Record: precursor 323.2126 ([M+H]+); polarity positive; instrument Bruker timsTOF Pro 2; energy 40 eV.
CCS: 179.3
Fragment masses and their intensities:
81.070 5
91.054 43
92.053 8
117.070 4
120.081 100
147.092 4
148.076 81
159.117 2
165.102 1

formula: C21H26N2O
smiles: O=C(CCCc1ccccn1)NC1(Cc2ccccc2)CCCC1
